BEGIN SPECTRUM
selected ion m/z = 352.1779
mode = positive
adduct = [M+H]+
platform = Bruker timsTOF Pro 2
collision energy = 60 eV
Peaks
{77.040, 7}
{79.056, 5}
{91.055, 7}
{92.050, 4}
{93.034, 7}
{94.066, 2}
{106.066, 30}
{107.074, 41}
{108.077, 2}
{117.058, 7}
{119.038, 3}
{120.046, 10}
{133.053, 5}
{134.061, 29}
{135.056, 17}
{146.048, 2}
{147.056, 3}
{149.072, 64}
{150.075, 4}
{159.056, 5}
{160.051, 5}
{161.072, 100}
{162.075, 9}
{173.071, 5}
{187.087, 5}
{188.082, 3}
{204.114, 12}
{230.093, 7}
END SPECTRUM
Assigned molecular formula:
C19H21N5O2
Which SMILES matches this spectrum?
c1(CNC(=O)N2CCN(c3nc4ccccc4o3)CC2)cncc(C)c1
